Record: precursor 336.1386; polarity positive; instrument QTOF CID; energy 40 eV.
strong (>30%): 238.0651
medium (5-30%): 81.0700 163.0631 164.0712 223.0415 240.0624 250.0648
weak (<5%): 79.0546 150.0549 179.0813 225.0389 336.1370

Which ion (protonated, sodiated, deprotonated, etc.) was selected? [M+H]+
Based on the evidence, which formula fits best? C16H21N3O3S
What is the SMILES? COc1ccc(-c2nnc(SCC3CCCCO3)[nH]2)c(OC)c1
Which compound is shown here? 3-(2,4-dimethoxyphenyl)-5-{[(oxan-2-yl)methyl]sulfanyl}-4H-1,2,4-triazole
